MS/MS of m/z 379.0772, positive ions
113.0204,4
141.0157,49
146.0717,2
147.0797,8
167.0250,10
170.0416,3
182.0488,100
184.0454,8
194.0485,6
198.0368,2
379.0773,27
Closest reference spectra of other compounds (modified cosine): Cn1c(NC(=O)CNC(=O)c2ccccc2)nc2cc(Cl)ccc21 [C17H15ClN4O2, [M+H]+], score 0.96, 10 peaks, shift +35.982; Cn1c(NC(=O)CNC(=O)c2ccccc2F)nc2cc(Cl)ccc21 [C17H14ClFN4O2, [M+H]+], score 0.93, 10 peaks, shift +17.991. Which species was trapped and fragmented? [M+H]+. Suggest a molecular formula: C17H13ClF2N4O2. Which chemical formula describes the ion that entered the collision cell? C17H14ClF2N4O2+. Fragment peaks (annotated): 194.0485 C9H9ClN3+, 141.0157 C7H3F2O+, 113.0204 C6H3F2+. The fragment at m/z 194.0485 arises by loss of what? C8H5F2NO2. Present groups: amide, benzene ring, imidazole, aryl fluoride, aryl chloride. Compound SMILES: Cn1c(NC(=O)CNC(=O)c2ccc(F)cc2F)nc2cc(Cl)ccc21. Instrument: Bruker timsTOF Pro 2. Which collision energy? 20/40/60 eV combined. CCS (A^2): 186.4.
